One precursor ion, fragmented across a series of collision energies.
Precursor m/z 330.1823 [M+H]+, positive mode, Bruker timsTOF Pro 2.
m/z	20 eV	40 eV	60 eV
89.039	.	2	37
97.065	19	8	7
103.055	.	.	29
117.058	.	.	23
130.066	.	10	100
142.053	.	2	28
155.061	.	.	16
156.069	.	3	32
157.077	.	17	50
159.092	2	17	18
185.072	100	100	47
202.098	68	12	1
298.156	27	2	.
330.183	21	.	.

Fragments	298.156 C17H20N3O2+, 202.098 C11H12N3O+, 185.072 C11H9N2O+, 159.092 C10H11N2+, 157.077 C10H9N2+, 156.069 C10H8N2+, 155.061 C10H7N2+, 142.053 C9H6N2+
Formula	C18H23N3O3
Smiles	COCC1(NC(=O)c2ccc(-n3cccn3)c(C)c2)CCOCC1
Name	N-[4-(methoxymethyl)oxan-4-yl]-3-methyl-4-(1H-pyrazol-1-yl)benzamide
